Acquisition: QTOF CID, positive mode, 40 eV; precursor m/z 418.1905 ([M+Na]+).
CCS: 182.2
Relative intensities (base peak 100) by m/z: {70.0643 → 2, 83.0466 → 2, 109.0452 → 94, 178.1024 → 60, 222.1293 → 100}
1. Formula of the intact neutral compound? C23H26FN3O2
2. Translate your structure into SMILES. Cc1ccccc1Cc1noc(CN(Cc2ccc(F)cc2)C2CCOCC2)n1
